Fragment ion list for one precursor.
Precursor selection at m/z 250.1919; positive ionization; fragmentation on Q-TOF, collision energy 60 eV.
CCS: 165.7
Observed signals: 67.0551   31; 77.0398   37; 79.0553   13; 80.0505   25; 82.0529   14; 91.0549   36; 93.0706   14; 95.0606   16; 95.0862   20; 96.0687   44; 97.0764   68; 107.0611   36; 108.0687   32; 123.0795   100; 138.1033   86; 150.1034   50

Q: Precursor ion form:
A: [M+H]+
Q: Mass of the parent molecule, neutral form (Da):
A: 249.1841
Q: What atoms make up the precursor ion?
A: C14H24N3O+
Q: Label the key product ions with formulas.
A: 150.1034 C8H12N3+; 138.1033 C7H12N3+; 91.0549 C7H7+
Q: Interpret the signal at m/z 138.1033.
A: C7H12N3+
Q: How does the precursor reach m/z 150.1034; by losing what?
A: C6H12O
Q: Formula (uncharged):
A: C14H23N3O
Q: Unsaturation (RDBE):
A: 5
Q: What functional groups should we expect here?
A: alcohol, aniline nitrogen, pyrimidine
Q: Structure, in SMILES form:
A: CCc1cc(NCC2(O)CCCCC2)nc(C)n1
